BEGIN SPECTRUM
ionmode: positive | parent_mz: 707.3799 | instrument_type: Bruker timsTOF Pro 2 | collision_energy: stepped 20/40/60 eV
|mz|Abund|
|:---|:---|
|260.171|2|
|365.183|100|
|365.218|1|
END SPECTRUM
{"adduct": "[2M+Na]+", "formula": "C20H26N2O3", "precursor_ion": "C40H52N4NaO6+", "fragments": "365.183 C20H26N2NaO3+"}
